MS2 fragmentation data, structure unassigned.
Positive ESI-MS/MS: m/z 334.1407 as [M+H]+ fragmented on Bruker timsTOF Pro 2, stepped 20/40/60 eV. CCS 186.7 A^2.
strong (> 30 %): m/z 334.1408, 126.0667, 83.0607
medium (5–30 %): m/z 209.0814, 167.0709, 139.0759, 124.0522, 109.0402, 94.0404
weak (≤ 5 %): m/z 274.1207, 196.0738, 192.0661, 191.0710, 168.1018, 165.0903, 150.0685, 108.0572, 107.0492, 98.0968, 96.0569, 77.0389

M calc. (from [M+H]+): 334.1407 - 1.0073 = 333.1334 Da
Candidates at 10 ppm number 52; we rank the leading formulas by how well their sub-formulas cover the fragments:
C16H19N3O5 +2.9 ppm, 100%
C14H16FN7O2 -4.6 ppm, 100%
C10H20N7O4P +6.0 ppm, 100%
C15H20N5O2P -6.1 ppm, 100%
Fragment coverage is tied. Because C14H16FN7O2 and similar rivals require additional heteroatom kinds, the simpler C16H19N3O5 is chosen (+2.9 ppm; RDBE 9).
Interpretation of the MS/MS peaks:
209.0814 C11H13O4+, loss of C5H7N3O
167.0709 C9H11O3+, loss of C7H9N3O2
139.0759 C8H11O2+, loss of C8H9N3O3
126.0667 C5H8N3O+, loss of C11H12O4
124.0522 C5H6N3O+, loss of C11H14O4
109.0402 C5H5N2O+, loss of C11H15NO4
108.0572 C5H6N3+, loss of C11H14O5
94.0404 C4H4N3+, loss of C12H16O5
83.0607 C4H7N2+, loss of C12H13NO5
Structural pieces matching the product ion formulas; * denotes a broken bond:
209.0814 *C(CC(=O)O)c1ccc(OC)c(OC)c1
139.0759 *c1ccc(OC)c(OC)c1
126.0667 *NC(=O)c1ccnn1C
124.0522 *NC(=O)c1ccnn1C
With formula C16H19N3O5, the structure that explains the spectrum is COc1ccc(C(CC(=O)O)NC(=O)c2ccnn2C)cc1OC.
